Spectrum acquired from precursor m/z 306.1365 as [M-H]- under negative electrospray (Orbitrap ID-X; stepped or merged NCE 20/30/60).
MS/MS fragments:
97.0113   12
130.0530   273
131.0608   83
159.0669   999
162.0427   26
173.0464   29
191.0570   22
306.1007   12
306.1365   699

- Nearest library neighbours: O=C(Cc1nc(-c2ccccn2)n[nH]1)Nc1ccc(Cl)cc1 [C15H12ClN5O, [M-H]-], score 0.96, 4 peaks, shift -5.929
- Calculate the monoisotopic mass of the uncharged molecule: 307.1433
- Molecular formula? C17H17N5O
- Annotate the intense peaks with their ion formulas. 159.0669 C8H7N4-
- Candidate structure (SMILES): Cc1cc(C)cc(NC(=O)Cc2nc(-c3ccccn3)n[nH]2)c1
- What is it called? N~1~-(3,5-DIMETHYLPHENYL)-2-[3-(2-PYRIDYL)-1H-1,2,4-TRIAZOL-5-YL]ACETAMIDE
